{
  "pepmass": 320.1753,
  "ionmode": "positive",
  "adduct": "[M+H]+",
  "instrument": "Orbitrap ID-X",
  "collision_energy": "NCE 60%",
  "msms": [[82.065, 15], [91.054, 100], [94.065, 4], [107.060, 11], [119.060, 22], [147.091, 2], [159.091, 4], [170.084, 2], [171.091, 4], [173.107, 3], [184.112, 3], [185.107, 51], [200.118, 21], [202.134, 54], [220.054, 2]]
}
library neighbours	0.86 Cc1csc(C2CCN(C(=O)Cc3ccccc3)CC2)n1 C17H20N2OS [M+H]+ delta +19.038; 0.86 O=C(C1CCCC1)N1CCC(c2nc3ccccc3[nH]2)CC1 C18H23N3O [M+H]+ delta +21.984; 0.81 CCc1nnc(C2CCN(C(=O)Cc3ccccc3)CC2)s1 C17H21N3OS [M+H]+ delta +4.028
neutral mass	319.1685
formula	C20H21N3O
fragments	202.134 C12H16N3+; 185.107 C12H13N2+; 91.054 C7H7+
smiles	C1CN(C(=O)Cc2ccccc2)CCC1c1nc2ccccc2[nH]1
